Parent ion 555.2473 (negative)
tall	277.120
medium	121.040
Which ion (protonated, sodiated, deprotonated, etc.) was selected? [2M-H]-
Elemental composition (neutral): C14H18N2O4
Fragment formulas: 277.120 C14H17N2O4-; 121.040 C6H5N2O-
Give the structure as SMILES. O=C(NCC(C(=O)O)C1CCOCC1)c1ccncc1
MS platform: Bruker timsTOF Pro 2
Which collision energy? 40 eV
CCS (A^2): 229.7
